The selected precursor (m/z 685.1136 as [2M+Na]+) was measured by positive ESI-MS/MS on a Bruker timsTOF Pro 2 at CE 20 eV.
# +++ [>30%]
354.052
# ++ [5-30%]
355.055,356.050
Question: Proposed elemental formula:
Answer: C15H13N3O4S
